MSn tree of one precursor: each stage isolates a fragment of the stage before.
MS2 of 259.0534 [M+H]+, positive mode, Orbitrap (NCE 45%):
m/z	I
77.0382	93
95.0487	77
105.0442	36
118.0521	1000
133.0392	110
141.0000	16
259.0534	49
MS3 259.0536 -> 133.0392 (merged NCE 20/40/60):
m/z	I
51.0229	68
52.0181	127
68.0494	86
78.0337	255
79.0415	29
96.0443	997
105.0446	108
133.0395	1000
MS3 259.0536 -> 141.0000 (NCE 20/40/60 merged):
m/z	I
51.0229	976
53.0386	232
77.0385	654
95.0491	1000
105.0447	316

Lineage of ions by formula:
C13H11N2O2S+ -(C7H6N2)-> C6H5O2S+
FORMULA	C13H10N2O2S
SMILES	O=S(=O)(c1ccccc1)n1ccc2ncccc21
NAME	1-(Phenylsulfonyl)-4-azaindole
